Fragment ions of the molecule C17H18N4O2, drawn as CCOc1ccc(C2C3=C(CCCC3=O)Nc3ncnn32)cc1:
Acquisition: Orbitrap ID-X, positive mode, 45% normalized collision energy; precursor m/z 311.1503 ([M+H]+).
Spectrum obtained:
- Low (below 5%): 107.049, 111.030, 147.067, 171.081, 240.101
- Mid (5-30%): 85.051, 241.109, 311.150
- High (above 30% of base peak): 157.065, 185.096, 189.077, 269.140
